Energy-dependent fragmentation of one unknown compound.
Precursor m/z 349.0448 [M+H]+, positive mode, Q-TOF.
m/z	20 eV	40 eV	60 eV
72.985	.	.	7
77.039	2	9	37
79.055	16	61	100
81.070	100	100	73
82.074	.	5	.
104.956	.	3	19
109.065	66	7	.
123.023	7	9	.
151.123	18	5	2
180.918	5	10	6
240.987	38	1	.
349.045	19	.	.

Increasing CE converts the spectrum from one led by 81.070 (C6H9+) to one led by 79.055 (C6H7+).
Q: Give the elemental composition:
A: C13H17ClN2O3S2
Q: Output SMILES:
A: O=C(NCCNS(=O)(=O)c1ccc(Cl)s1)C1CC1C1CC1
